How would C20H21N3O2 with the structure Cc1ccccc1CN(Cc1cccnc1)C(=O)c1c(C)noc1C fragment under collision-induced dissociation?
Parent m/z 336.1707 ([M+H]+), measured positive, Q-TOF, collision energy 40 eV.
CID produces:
77.0392; 6 | 79.0548; 5 | 82.0298; 7 | 92.0498; 4 | 93.0580; 15 | 94.0656; 57 | 103.0548; 6 | 105.0704; 100 | 107.0609; 16 | 124.0399; 13 | 135.0561; 6 | 230.0936; 6 | 336.1718; 4
